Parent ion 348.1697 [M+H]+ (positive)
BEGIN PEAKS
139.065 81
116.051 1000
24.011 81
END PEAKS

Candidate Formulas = C11H27FN3O6P (+0.8 ppm), C18H25ClF3N (-1.0 ppm), C21H21N3O2 (-2.7 ppm), C16H21N5O4 (+8.8 ppm); 49 CHNOPSFCl formulas within 10 ppm
Formula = C21H21N3O2
Fragments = 116.051 C8H6N+
Smiles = Cc1ccc(OC2CCN(C(=O)C3(c4ccc(C#N)cc4)CC3)C2)cn1
Instrument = Bruker timsTOF Pro 2
Collision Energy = 60 eV
Ccs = 197.7
